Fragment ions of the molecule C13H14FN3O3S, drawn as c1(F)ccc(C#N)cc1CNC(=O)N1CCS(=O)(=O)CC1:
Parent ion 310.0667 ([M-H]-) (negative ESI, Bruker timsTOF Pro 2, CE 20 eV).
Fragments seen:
strong (>30%): 134.0282 172.0484
medium (5-30%): 150.0563 172.0525 226.0974
CCS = 179.0
